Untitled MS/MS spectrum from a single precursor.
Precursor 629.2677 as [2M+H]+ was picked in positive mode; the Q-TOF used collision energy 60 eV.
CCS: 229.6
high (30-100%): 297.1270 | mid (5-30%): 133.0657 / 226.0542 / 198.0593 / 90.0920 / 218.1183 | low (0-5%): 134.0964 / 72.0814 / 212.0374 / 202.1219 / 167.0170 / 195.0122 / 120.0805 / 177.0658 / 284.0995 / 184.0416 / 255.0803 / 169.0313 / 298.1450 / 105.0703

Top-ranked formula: C14H22N2O4S
Enter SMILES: C(=O)(CCc1ccc(S(=O)(=O)NC)cc1)NCC(C)CO
